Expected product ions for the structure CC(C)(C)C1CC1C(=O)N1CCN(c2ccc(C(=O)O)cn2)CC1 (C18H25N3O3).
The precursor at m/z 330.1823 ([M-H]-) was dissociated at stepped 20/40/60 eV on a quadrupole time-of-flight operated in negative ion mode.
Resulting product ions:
INTENSE, above 30% of base peak: [330.182,286.193,119.062]
MODERATE, 5-30%: [209.166,166.124,162.104,140.109,93.046,92.051]
FAINT, below 5%: [217.134,117.046,76.019]
